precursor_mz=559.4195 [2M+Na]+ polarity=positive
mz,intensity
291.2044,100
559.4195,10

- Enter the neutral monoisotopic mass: 268.2151
- Which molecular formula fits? C15H28N2O2
- Major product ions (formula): 291.2044 C15H28N2NaO2+
- Instrument: Bruker timsTOF Pro 2
- Energy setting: 20 eV
- CCS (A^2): 250.6
